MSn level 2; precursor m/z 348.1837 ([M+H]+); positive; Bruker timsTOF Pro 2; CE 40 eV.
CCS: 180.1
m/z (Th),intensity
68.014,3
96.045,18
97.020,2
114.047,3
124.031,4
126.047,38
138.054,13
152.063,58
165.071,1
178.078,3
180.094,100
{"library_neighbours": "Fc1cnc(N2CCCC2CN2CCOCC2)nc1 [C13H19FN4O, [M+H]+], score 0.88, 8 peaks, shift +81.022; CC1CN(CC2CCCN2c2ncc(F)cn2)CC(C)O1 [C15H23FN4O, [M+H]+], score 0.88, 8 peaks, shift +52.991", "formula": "C17H22FN5O2", "groups": "amide; piperidine; pyrimidine; aryl fluoride", "smiles": "CCc1noc(C)c1C(=O)N(C)C1CCCN(c2ncc(F)cn2)C1"}
